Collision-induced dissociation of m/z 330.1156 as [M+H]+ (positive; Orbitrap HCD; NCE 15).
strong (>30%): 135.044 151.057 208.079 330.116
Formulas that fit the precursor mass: C16H21F2NS2 (-0.1 ppm), C18H19NO3S (-0.7 ppm), C13H19F4NO2S (+3.2 ppm), C13H14F3N5O2 (-5.0 ppm); 28 CHNOPSFCl formulas within 5 ppm
What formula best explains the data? C18H19NO3S
What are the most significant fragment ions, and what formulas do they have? 208.079 C11H14NOS+, 151.057 C9H11S+, 135.044 C8H7O2+
What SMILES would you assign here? O=C(NCc1ccc2c(c1)OCO2)C1(c2cccs2)CCCC1
